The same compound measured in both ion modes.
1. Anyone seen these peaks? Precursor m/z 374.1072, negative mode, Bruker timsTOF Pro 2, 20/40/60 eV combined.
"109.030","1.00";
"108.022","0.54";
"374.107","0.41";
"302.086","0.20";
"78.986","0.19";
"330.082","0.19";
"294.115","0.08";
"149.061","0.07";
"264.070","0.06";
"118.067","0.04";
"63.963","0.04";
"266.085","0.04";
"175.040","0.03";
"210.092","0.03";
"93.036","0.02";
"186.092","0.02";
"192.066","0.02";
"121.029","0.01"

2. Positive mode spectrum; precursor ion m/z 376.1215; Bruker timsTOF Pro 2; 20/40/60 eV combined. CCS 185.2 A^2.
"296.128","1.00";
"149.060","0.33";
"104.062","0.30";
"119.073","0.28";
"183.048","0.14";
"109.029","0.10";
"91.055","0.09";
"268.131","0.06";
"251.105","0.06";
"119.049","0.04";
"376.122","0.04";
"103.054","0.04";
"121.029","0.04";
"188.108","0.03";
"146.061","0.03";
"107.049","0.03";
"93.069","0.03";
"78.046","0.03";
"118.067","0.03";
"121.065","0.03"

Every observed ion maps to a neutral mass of 375.1145 from 374.1072 as [M-H]-, 375.1142 from 376.1215 as [M+H]+.
Formula: C19H21NO5S
Fragments: from the [M+H]+ precursor, 296.128 C18H18NO3+; 183.048 C9H11O2S+; 149.060 C9H9O2+; 119.073 C8H9N+; 104.062 C8H8+
Smiles: CC1Oc2ccccc2OC1C(=O)NCc1ccc(CS(C)(=O)=O)cc1
Name: N-{[4-(methanesulfonylmethyl)phenyl]methyl}-3-methyl-2,3-dihydro-1,4-benzodioxine-2-carboxamide
